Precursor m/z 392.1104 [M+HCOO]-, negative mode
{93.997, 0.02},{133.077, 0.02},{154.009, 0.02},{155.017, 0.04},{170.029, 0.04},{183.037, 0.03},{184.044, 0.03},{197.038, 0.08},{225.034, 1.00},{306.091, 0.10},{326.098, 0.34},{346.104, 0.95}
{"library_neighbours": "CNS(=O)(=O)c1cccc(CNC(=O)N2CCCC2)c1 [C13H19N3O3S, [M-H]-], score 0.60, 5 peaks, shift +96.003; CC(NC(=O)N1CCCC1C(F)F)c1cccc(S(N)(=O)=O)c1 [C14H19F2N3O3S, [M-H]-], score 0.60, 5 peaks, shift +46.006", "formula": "C14H19F2N3O3S", "fragments": "346.104 C14H18F2N3O3S-; 326.098 C14H17FN3O3S-; 225.034 C9H9N2O3S-", "neutral_losses": "CH2O2 (formic acid from the adduct) to 346.104", "smiles": "CNS(=O)(=O)c1cccc(CNC(=O)N2CCCC2C(F)F)c1", "instrument": "Bruker timsTOF Pro 2", "collision_energy": "stepped 20/40/60 eV", "ccs": "193.7"}
